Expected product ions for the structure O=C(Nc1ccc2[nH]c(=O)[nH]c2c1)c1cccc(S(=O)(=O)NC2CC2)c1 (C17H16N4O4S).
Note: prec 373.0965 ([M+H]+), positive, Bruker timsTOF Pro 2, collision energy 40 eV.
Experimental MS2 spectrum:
strong, > 30 % | 206.072 [C13H8N3+]; 226.061; 253.085
medium, 5–30 % | 104.026; 181.077; 196.085; 207.056; 209.071; 210.079; 211.050; 224.037 [C10H10NO3S+]; 224.083 [C13H10N3O+]; 234.067 [C14H8N3O+]; 251.070; 252.076 [C14H10N3O2+]
weak, ≤ 5 % | 191.061
